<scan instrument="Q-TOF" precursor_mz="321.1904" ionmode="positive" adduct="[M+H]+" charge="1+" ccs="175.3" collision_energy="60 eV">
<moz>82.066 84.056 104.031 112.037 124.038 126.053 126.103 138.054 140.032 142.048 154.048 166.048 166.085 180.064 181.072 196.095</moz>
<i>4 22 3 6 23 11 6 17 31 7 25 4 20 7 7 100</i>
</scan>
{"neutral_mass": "320.1824", "precursor_ion": "C14H24F3N4O+", "fragments": "196.095 C8H13F3NO+, 166.085 C7H11F3N+, 154.048 C5H7F3NO+, 140.032 C4H5F3NO+, 138.054 C5H7F3N+, 126.053 C4H7F3N+, 124.038 C4H5F3N+, 84.056 C3H6N3+", "formula": "C14H23F3N4O", "rdbe": "4", "groups": "tertiary amine; morpholine; trifluoromethyl", "smiles": "CCCn1c(C)nnc1CN1CC(C(F)(F)F)OC(C)(C)C1", "name": "2,2-dimethyl-4-[(5-methyl-4-propyl-4H-1,2,4-triazol-3-yl)methyl]-6-(trifluoromethyl)morpholine"}
